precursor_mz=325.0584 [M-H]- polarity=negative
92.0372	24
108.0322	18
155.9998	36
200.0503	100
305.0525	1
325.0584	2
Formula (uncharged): C10H13F3N4O3S
Suggested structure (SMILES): CN(C)S(=O)(=O)c1ccc(NC(=O)NCC(F)(F)F)nc1
Instrument: Bruker timsTOF Pro 2
Which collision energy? 20/40/60 eV combined
CCS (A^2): 181.6
